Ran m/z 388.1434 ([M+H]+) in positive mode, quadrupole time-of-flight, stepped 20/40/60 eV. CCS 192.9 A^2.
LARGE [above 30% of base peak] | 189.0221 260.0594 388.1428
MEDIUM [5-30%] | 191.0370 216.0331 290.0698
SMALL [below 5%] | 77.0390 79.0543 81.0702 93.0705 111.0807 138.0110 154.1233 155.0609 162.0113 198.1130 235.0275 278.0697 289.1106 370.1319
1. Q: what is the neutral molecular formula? C20H22ClN3O3
2. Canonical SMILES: O=C(c1ccnc(-c2ccc(Cl)cc2)n1)N1CCOCC2(CCOCC2)C1
